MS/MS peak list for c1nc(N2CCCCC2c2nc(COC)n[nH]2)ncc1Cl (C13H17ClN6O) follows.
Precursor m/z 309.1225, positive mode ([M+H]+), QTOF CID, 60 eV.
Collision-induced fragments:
Major: [112.9910 [C4H2ClN2+] / 142.0175 [C5H5ClN3+] / 168.0331 [C7H7ClN3+]]
Moderate: [115.0066 [C4H4ClN2+] / 130.0175 [C4H5ClN3+] / 133.0655 / 140.0018 [C5H3ClN3+] / 154.0172 [C6H5ClN3+] / 167.0251 / 180.0331 [C8H7ClN3+] / 182.0487 [C8H9ClN3+] / 196.0644 [C9H11ClN3+]]
Minor: [85.9802 / 107.0486 / 166.0173 [C7H5ClN3+] / 208.0639]
CCS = 170.1
